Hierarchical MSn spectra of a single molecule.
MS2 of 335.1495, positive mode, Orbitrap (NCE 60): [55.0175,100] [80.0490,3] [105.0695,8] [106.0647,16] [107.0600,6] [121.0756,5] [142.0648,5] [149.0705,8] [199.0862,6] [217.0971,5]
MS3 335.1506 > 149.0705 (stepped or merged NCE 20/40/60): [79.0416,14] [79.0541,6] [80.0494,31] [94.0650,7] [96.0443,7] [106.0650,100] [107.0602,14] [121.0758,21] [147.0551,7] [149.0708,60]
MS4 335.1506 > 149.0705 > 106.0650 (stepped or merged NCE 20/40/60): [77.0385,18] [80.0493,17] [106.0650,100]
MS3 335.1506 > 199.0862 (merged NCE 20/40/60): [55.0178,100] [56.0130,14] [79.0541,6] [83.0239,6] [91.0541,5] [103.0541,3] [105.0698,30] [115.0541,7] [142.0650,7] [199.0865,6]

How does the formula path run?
C19H19N4O2+ -(C11H10N2O)-> C8H9N2O+ -(CHNO)-> C7H8N+
C19H19N4O2+ -(C7H8N2O)-> C12H11N2O+
How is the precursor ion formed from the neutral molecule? [M+H]+. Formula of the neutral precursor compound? C19H18N4O2. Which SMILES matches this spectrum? Cc1ccc(-c2cc(=O)n(CC(=O)NCc3ccncc3)cn2)cc1.
